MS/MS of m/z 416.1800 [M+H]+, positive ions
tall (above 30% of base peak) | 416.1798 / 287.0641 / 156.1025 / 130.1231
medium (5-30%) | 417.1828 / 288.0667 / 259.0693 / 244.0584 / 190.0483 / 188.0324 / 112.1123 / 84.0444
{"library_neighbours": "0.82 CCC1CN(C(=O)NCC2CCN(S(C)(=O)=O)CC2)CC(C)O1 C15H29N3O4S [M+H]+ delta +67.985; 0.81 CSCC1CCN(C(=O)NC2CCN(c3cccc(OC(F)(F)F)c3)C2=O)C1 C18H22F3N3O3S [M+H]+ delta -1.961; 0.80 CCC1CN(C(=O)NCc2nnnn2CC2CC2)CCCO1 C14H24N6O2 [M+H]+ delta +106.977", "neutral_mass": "415.1719", "candidate_formulas": "C19H24F3N3O4 (+2.0 ppm), C17H21N9O4 (+2.6 ppm), C19H27ClF5NO (+6.2 ppm); 124 CHNOPSFCl formulas within 10 ppm", "formula": "C19H24F3N3O4", "smiles": "CCC1CN(C(=O)NC2CCN(c3cccc(OC(F)(F)F)c3)C2=O)CC(C)O1", "instrument": "Bruker timsTOF Pro 2", "collision_energy": "stepped 20/40/60 eV", "ccs": "204.2"}
